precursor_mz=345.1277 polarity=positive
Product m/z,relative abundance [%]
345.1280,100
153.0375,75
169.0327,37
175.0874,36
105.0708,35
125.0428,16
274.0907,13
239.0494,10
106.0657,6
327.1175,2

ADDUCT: [M+H]+
CANDIDATE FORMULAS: C23H17FO2 (-2.4 ppm), C18H20N2O3S (+2.8 ppm), C15H18F2N2O5 (+5.9 ppm), C12H25ClN2O5S (+9.2 ppm), C15H22Cl2N4O (+9.8 ppm); 82 CHNOPSFCl formulas within 10 ppm
FORMULA: C18H20N2O3S
SMILES: Cc1ccc(S(=O)(=O)NC2CCN(c3ccccc3)C2=O)c(C)c1
INSTRUMENT: Bruker timsTOF Pro 2
COLLISION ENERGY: 20 eV
CCS: 181.7
